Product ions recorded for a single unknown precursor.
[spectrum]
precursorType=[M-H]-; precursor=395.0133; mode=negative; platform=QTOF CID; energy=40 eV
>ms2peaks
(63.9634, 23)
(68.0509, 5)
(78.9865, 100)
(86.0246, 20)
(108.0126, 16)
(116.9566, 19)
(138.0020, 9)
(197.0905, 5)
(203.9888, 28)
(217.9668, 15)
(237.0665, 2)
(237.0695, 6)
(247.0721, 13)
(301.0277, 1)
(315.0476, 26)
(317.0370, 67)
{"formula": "C13H17ClN2O6S2", "smiles": "O=C(c1ccc(Cl)s1)N1CCOC(CN(CC(=O)O)S(C)(=O)=O)C1", "name": "2-(N-{[4-(5-chlorothiophene-2-carbonyl)morpholin-2-yl]methyl}methanesulfonamido)acetic acid"}
